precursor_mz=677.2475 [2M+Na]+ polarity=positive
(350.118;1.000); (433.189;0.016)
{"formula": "C16H19F2NO4", "instrument": "Bruker timsTOF Pro 2", "collision_energy": "20 eV", "ccs": "248.9"}
